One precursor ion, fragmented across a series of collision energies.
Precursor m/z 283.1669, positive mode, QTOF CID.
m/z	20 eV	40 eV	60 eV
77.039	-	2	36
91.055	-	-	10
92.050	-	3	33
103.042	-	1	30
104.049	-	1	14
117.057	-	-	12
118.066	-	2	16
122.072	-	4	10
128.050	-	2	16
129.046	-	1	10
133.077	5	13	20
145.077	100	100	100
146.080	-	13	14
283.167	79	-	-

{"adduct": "[M+H]+", "formula": "C15H18N6", "smiles": "Cn1c(CNC2CCc3ncnn3C2)nc2ccccc21"}
